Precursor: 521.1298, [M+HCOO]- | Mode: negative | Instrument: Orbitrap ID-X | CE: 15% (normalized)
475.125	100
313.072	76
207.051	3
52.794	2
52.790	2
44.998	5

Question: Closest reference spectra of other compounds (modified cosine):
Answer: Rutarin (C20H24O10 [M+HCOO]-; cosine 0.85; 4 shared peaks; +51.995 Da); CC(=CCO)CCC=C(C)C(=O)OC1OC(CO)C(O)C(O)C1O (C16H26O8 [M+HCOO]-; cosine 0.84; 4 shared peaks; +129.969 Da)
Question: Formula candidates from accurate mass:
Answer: C23H24O11 (-0.6 ppm), C20H24F4N4OS2 (-2.5 ppm), C27H24O6S (+4.7 ppm); 193 CHNOPSFCl formulas within 5 ppm
Question: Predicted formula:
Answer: C23H24O11
Question: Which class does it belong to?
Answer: Flavonoids
Question: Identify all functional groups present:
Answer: phenol, alcohol, methoxy, glycoside, benzene ring
Question: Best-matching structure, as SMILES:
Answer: COc1ccc(-c2cc(=O)c3c(O)c(OC)c(OC4OC(CO)C(O)C(O)C4O)cc3o2)cc1
Question: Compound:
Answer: linaroside
